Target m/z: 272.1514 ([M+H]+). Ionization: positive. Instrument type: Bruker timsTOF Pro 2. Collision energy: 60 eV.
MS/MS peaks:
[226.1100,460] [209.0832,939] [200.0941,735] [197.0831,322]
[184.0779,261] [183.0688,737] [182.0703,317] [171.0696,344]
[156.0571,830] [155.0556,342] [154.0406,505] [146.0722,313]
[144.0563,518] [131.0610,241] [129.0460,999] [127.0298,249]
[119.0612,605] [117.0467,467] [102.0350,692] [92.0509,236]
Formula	C14H17N5O
Smiles	Nc1ccc(-c2cnc(N3CCCC(O)C3)nc2)cn1
Name	1-[5-(6-aminopyridin-3-yl)pyrimidin-2-yl]piperidin-3-ol
